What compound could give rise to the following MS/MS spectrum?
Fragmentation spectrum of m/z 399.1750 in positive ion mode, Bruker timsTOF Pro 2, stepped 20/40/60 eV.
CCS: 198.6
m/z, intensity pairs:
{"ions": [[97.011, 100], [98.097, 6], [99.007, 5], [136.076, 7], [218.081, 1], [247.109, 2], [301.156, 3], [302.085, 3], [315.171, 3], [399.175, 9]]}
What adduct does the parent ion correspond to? [M+H]+
What's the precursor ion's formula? C22H27N2O3S+
Precursor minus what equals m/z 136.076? C14H17NO2S
Top-ranked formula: C22H26N2O3S
Functional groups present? amide, lactam, methoxy, benzene ring, thiophene
Molecular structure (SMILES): C1(C(=O)N(Cc2cccs2)c2ccc(OC)cc2)CC(=O)N(C2CCCC2)C1
